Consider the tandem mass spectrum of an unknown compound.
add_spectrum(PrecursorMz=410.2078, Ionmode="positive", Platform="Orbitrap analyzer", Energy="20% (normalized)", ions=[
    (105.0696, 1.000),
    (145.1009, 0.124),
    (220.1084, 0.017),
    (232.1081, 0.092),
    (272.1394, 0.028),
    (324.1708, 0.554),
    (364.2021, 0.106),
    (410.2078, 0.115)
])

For [M+H]+ the neutral molecule weighs 410.2078 - 1.0073 = 409.2005.
The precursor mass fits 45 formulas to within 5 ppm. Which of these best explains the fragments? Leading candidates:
C16H27N9O2S -0.8 ppm, 100%
C23H27N3O4 +0.9 ppm, 100%
C18H28ClN7O2 +3.0 ppm, 100%
Fragment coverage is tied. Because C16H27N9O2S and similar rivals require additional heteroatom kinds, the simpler C23H27N3O4 is chosen (+0.9 ppm; RDBE 12).
Product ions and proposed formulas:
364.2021 C22H26N3O2+, loss of formic acid (or H2O + CO) (CH2O2)
324.1708 C19H22N3O2+, loss of C4H6O2
232.1081 C12H14N3O2+, loss of C11H14O2
145.1009 C11H13+, loss of C12H15N3O4
105.0696 C8H9+, loss of C15H19N3O4
Into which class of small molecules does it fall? Benzene and substituted derivatives / Phenoxyacetic acid derivatives
Correct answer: Cc1ccc(Cn2nc(CCCc3ccc(OC(C)(C)C(=O)O)cc3)[nH]c2=O)cc1 with formula C23H27N3O4
